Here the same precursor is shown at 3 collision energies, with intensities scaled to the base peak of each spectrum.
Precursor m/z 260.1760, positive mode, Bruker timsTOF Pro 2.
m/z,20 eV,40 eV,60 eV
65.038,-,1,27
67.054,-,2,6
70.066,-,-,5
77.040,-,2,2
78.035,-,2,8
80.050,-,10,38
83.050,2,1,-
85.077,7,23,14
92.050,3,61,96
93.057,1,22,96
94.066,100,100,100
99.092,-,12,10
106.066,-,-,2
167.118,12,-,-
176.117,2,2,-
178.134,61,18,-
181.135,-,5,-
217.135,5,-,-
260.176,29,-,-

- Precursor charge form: [M+H]+
- Which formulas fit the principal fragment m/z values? 178.134 C10H16N3+; 167.118 C9H15N2O+; 99.092 C5H11N2+; 94.066 C6H8N+; 93.057 C6H7N+; 92.050 C6H6N+; 85.077 C4H9N2+; 80.050 C5H6N+
- Best-fit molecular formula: C15H21N3O
- What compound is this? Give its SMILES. O=C(C1CCC1)N1CCN(Cc2cccnc2)CC1
